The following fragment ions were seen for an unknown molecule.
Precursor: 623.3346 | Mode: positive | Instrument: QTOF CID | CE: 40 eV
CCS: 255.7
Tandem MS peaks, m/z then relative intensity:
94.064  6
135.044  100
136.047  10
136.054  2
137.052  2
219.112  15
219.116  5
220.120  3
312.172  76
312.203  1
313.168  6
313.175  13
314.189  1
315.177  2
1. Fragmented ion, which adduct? [2M+H]+
2. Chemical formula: C18H21N3O2
3. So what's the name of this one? 1-(2-methoxybenzoyl)-4-[(pyridin-3-yl)methyl]piperazine
4. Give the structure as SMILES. COc1ccccc1C(=O)N1CCN(Cc2cccnc2)CC1
